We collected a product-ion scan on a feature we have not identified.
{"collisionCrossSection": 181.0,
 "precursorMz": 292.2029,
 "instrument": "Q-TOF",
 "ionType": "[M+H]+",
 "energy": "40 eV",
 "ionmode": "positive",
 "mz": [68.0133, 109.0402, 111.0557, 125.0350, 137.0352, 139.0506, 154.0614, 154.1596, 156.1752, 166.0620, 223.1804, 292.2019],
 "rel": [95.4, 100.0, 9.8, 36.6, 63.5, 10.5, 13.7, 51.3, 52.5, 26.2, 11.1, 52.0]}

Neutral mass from [M+H]+: 292.2029 - 1.0073 = 291.1956 Da.
Note: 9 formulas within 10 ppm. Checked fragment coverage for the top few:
C16H25N3O2 +3.3 ppm, 100%
C11H26ClN7 +6.2 ppm, 46%
C9H22FN9O +8.5 ppm, 25%
Scoring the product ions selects C16H25N3O2 (mass error +3.3 ppm, RDBE 6).
Can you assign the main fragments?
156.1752 C10H22N+, loss of C6H4N2O2
154.1596 C10H20N+, loss of C6H6N2O2
137.0352 C6H5N2O2+, loss of C10H21N
109.0402 C5H5N2O+, loss of C11H21NO
68.0133 C3H2NO+, loss of C13H24N2O
Record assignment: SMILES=O=c1cc(C(=O)N2CCC(CCC(C)C)CC2)nc(C)[nH]1; formula=C16H25N3O2
